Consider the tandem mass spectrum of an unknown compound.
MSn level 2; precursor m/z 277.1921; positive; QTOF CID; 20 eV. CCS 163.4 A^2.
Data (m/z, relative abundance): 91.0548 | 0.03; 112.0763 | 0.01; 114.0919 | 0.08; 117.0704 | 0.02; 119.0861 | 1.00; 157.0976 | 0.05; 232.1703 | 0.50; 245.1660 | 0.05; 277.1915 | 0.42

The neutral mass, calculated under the [M+H]+ assumption, is 277.1921 - 1.0073 = 276.1848 Da.
Entry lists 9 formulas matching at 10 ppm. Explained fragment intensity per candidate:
C13H25FN2O3 -0.4 ppm, 8%
C16H24N2O2 +3.8 ppm, 100%
C13H28N2O2S -8.4 ppm, 8%
The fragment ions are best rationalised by C16H24N2O2 (delta +3.8 ppm, RDBE 6).
Diagnostic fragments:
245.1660 C15H21N2O+, loss of methanol (CH4O)
232.1703 C15H22NO+, loss of formamide (or NH3 + CO) (CH3NO)
157.0976 C7H13N2O2+, loss of C9H12
119.0861 C9H11+, loss of C7H14N2O2
114.0919 C6H12NO+, loss of C10H13NO
Substructures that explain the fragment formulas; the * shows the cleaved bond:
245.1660 *CC1(C(N)=O)CCCN1Cc1ccccc1CC
232.1703 *C1(COC)CCCN1Cc1ccccc1CC
157.0976 *N1CCCC1(COC)C(N)=O
119.0861 *Cc1ccccc1CC
Conclusion: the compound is CCc1ccccc1CN1CCCC1(COC)C(N)=O, formula C16H24N2O2.
